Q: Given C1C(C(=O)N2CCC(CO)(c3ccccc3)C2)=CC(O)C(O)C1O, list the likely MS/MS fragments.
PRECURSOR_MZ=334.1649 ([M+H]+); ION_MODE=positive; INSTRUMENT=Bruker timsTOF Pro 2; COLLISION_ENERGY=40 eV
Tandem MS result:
65.039 74 C5H5+
68.050 51 C4H6N+
69.035 63 C4H5O+
83.050 999 C5H7O+
91.055 992 C7H7+
93.034 596 C6H5O+
95.050 57 C6H7O+
111.045 697 C6H7O2+
115.055 83 C9H7+
121.029 718 C7H5O2+
128.062 206 C10H8+
131.086 196 C10H11+
139.039 425 C7H7O3+
143.086 596 C11H11+
158.097 75 C11H12N+
160.113 822 C11H14N+
176.107 52 C11H14NO+
178.123 333 C11H16NO+
242.155 74 C16H20NO+
270.149 163 C17H20NO2+
Collision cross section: 181.8
